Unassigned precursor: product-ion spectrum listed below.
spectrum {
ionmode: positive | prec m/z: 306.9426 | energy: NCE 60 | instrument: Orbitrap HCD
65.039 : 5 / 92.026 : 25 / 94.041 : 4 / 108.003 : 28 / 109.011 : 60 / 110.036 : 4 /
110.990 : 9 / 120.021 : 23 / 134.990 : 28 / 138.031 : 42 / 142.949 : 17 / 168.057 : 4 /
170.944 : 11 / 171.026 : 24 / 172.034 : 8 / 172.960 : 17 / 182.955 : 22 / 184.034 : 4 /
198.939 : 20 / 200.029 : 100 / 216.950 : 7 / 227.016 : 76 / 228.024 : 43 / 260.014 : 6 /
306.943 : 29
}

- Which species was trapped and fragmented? [M+H]+
- Which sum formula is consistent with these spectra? C13H7BrO2S
- SMILES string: O=c1cc(-c2cccs2)oc2ccc(Br)cc12
